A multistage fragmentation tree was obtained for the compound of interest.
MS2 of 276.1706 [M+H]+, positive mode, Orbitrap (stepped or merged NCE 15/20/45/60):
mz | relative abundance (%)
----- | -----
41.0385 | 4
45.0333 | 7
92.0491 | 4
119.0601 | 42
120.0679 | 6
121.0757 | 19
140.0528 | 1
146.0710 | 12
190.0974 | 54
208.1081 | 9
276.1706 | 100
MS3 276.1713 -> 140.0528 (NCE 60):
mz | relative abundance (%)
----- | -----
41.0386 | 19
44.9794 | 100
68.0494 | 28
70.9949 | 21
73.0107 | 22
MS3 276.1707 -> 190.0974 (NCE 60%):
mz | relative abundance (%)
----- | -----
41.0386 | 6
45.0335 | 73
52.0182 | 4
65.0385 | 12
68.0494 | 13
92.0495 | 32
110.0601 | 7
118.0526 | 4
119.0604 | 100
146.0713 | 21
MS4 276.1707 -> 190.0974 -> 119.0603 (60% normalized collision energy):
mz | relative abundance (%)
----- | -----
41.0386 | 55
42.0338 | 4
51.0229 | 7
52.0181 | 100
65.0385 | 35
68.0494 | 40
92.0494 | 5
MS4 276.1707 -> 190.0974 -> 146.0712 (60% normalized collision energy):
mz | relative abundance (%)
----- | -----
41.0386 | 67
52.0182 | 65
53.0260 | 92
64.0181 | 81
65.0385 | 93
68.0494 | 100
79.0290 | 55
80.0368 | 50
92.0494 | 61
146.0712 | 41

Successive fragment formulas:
C15H22N3O2+ -(C5H10O)-> C10H12N3O+ -(C3H5NO)-> C7H7N2+
C15H22N3O2+ -(C5H10O)-> C10H12N3O+ -(C2H4O)-> C8H8N3+
1. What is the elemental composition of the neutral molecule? C15H21N3O2
2. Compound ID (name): 4-(2-cyclopropylpyrimidine-4-carbonyl)-3-ethyl-3-methylmorpholine
3. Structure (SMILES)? CCC1(C)COCCN1C(=O)c1ccnc(C2CC2)n1
